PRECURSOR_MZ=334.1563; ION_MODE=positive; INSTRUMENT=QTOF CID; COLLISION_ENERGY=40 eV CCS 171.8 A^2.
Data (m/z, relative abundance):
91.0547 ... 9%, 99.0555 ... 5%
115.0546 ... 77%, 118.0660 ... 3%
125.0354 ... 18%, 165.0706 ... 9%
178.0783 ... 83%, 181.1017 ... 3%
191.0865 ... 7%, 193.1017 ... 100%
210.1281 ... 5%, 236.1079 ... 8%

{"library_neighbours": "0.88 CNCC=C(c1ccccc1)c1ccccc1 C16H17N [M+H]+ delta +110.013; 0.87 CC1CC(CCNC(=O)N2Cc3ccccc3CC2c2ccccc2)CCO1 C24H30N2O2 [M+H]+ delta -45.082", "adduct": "[M+H]+", "formula": "C20H19N3O2", "fragments": "193.1017 C15H13+, 178.0783 C14H10+, 115.0546 C9H7+", "diagnostic_ions": "91.0547 = benzyl/tropylium", "smiles": "Cc1cc(NC(=O)N2Cc3ccccc3C(c3ccccc3)C2)no1"}
